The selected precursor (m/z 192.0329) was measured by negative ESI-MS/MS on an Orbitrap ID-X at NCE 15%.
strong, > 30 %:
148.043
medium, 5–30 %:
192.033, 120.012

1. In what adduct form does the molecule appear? [M-H]-
2. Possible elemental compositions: C7H4FN5O (+1.0 ppm), C9H8ClN3 (-2.6 ppm), C6H11NO4S (-3.6 ppm); 4 CHNOPSFCl formulas within 5 ppm
3. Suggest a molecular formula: C6H11NO4S
4. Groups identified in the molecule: carboxylic acid, sulfonamide
5. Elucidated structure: CCS(=O)(=O)N1CC(C(=O)O)C1
